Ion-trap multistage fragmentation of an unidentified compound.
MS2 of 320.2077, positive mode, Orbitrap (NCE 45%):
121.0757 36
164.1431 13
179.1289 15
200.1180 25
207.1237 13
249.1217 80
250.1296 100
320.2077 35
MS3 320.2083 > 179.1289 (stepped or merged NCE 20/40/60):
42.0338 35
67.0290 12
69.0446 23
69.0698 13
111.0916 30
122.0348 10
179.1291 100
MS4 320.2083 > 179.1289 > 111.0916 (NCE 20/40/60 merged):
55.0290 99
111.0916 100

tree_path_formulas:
C16H26N5O2+ -(C7H11NO2)-> C9H15N4+
1. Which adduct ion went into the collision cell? [M+H]+
2. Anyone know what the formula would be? C16H25N5O2
3. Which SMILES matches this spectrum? C(CCCC)n1c(N2CCCCC2)nc2c1c(=O)[nH]c(=O)n2C
